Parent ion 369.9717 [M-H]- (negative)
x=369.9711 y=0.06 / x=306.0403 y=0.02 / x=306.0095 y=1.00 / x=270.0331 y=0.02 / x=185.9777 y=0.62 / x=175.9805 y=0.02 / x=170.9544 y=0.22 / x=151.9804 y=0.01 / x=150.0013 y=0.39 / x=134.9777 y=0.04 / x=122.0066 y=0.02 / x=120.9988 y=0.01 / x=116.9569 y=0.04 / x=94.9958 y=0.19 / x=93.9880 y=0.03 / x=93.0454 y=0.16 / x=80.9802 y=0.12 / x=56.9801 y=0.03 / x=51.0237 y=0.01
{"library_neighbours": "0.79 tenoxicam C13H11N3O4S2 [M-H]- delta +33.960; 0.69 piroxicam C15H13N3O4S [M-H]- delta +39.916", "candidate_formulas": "C13H10ClN3O4S2 (-3.1 ppm), C12H7FN3O6PS (+3.4 ppm), C16H12Cl2FNS2 (+4.7 ppm); 67 CHNOPSFCl formulas within 5 ppm", "formula": "C13H10ClN3O4S2", "fragments": "306.0095 C13H9ClN3O2S-, 185.9777 C7H5ClNOS-, 150.0013 C7H4NOS-, 116.9569 C4H2ClS-, 93.0454 C5H5N2-, 80.9802 C4HS-", "rdbe": "10", "name": "Lornoxicam", "smiles": "CN1C(C(=O)Nc2ccccn2)=C(O)c2sc(Cl)cc2S1(=O)=O", "instrument": "Orbitrap ID-X, MSn scans merged into one pseudo-MS2", "collision_energy": "NCE 15/20/40/60 merged"}
